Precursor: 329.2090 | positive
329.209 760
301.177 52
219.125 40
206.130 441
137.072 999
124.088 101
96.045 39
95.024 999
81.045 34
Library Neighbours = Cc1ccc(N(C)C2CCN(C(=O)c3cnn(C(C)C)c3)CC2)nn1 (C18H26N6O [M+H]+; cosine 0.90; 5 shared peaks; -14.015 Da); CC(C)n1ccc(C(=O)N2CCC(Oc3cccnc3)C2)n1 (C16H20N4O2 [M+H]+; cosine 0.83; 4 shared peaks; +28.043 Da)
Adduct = [M+H]+
Formula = C17H24N6O
Fragments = 206.130 C11H16N3O+, 137.072 C7H9N2O+, 95.024 C4H3N2O+
Groups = amide; tertiary amine; pyrrolidine; pyrazole; pyrimidine
Smiles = CCCn1cc(C(=O)N2CCC(N(C)Cc3ncccn3)C2)cn1
Instrument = Bruker timsTOF Pro 2
Collision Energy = 20/40/60 eV combined
Ccs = 179.4
